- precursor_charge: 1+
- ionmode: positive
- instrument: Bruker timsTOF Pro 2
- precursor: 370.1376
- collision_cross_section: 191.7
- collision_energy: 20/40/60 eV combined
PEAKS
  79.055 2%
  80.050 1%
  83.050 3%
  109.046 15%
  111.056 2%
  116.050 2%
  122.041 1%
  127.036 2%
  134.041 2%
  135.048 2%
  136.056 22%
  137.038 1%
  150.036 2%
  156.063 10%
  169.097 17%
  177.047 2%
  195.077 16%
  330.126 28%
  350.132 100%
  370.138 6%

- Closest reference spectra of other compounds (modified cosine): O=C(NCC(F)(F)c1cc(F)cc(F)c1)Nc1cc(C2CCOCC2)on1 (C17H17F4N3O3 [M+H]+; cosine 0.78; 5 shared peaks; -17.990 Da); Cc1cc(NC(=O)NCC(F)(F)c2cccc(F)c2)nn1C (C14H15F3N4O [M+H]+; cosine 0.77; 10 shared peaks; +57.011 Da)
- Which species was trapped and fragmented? [M+H]+
- From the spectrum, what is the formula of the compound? C17H18F3N3O3
- Key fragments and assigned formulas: 350.132 C17H18F2N3O3+; 330.126 C17H17FN3O3+; 169.097 C8H13N2O2+
- Neutral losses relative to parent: FH (hydrogen fluoride) to 350.132
- Functional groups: urea; benzene ring; aryl fluoride
- Can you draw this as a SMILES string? O=C(NCC(F)(F)c1cccc(F)c1)Nc1cc(C2CCOCC2)on1
